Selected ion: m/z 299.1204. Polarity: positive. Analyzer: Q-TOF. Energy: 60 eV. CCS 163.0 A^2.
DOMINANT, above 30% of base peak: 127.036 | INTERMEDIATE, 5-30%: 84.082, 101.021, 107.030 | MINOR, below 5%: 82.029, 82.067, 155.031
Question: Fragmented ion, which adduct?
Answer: [M+H]+
Question: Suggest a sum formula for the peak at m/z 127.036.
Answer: C7H5F2+
Question: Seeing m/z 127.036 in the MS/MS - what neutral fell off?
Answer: C7H12N2O3
Question: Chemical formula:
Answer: C14H16F2N2O3
Question: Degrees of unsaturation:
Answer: 7
Question: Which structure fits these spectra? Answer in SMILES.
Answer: OC1CCCN(C(=O)NC2COc3cc(F)cc(F)c32)C1
